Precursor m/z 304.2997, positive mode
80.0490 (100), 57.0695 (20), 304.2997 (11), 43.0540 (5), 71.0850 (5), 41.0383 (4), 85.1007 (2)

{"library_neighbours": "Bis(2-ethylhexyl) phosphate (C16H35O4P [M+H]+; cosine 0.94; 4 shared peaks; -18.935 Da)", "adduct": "[M]+", "formula": "C21H38N+", "fragments": "80.0490 C5H6N+; 57.0695 C4H9+; 43.0540 C3H7+", "diagnostic_ions": "57.0695 = butyl cation", "class": "Organoheterocyclic compounds > Pyridines and derivatives > Pyridinium derivatives", "groups": "pyridine; long alkyl chain", "name": "Cetylpyridinium", "smiles": "CCCCCCCCCCCCCCCC[n+]1ccccc1", "instrument": "Orbitrap ID-X", "collision_energy": "45% (normalized)"}
